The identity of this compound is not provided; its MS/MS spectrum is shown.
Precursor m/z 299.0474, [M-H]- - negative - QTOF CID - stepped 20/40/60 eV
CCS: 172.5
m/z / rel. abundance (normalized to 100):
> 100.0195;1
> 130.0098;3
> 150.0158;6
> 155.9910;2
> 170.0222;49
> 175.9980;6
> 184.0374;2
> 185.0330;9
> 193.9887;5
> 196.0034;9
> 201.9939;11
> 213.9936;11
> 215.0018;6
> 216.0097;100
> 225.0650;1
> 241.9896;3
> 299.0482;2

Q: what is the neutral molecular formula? C13H11F3N2OS. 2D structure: C=CCNC(=O)CSc1ccc(C#N)c(C(F)(F)F)c1.
